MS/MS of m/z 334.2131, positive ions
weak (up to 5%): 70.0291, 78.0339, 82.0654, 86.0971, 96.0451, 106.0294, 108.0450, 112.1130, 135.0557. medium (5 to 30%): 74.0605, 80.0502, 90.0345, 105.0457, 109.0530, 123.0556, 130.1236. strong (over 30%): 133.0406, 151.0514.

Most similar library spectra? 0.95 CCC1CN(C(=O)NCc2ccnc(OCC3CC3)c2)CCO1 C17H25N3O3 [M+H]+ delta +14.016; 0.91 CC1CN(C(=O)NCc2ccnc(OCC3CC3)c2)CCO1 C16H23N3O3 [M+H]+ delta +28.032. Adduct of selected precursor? [M+H]+. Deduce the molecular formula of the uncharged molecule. C18H27N3O3. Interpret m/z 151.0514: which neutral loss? C11H21NO. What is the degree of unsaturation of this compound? 7. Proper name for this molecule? N-{[2-(cyclopropylmethoxy)pyridin-4-yl]methyl}-2-propylmorpholine-4-carboxamide. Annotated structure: CCCC1CN(C(=O)NCc2ccnc(OCC3CC3)c2)CCO1. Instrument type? Bruker timsTOF Pro 2. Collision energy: 60 eV. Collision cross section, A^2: 189.8.
